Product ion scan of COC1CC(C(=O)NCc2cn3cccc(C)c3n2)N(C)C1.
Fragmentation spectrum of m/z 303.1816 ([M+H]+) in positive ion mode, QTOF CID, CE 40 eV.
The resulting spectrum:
67.0429:3 82.0662:100 114.0920:62 145.0768:13
